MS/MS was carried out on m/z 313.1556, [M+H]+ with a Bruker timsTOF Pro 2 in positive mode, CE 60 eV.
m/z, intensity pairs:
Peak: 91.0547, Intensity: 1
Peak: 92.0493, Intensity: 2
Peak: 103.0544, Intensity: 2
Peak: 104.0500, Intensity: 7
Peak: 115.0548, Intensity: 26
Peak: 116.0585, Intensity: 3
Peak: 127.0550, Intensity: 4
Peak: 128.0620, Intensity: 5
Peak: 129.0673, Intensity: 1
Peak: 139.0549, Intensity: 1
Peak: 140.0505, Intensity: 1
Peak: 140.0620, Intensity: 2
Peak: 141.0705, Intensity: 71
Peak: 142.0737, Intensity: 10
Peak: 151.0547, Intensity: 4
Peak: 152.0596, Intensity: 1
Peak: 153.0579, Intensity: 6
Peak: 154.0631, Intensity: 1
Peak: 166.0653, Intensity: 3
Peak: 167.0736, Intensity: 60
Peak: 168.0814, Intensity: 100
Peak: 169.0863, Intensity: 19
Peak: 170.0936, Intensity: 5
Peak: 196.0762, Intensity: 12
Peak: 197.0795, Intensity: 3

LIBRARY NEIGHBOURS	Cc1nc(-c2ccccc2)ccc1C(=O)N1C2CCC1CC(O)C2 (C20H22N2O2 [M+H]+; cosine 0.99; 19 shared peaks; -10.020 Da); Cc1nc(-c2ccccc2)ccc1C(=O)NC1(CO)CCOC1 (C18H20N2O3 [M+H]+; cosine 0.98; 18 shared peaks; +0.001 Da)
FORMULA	C18H20N2O3
PRECURSOR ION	C18H21N2O3+
FRAGMENTS	196.0762 C13H10NO+; 168.0814 C12H10N+; 167.0736 C12H9N+
RDBE	10
GROUPS	ester; amide; methoxy; benzene ring; pyridine
SMILES	COC(=O)C(C)(C)NC(=O)c1ccc(-c2ccccc2)nc1C
